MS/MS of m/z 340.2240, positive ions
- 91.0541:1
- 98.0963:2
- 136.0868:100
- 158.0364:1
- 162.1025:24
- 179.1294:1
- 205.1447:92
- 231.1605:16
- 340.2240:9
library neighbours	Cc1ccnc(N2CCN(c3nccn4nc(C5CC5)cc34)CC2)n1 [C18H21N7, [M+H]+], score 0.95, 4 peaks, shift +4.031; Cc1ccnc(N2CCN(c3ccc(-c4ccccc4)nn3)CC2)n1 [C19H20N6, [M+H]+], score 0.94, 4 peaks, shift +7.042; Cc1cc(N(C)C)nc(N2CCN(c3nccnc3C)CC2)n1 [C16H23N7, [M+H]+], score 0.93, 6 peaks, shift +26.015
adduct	[M+H]+
formula	C18H25N7
fragments	231.1605 C13H19N4+, 205.1447 C11H17N4+, 162.1025 C9H12N3+, 136.0868 C7H10N3+
smiles	Cc1ccc(N2CCN(c3nc(C)cc(N4CCCC4)n3)CC2)nn1
instrument	Orbitrap ID-X
collision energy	NCE 45
